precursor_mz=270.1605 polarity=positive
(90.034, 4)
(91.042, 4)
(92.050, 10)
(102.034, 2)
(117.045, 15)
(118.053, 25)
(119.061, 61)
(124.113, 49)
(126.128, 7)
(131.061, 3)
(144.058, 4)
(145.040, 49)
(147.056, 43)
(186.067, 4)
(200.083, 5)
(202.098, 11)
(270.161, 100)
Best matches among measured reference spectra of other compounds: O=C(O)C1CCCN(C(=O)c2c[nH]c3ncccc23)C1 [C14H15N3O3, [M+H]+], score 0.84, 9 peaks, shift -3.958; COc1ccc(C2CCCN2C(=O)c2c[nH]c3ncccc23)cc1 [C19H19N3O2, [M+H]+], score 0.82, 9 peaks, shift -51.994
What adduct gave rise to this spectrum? [M+H]+
Which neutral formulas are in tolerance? C16H19N3O (+1.5 ppm), C13H20FN3O2 (-2.7 ppm), C14H24NO2P (-4.6 ppm), C9H16FN9 (+7.3 ppm), C12H25ClFNO2 (-9.5 ppm); 12 CHNOPSFCl formulas within 10 ppm
Anyone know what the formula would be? C16H19N3O
Identify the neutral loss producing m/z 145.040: C8H15N
Q: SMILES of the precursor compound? C=CCN(C(=O)c1c[nH]c2ncccc12)C1CCCC1
Instrument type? Bruker timsTOF Pro 2
Which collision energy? stepped 20/40/60 eV
CCS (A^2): 168.3
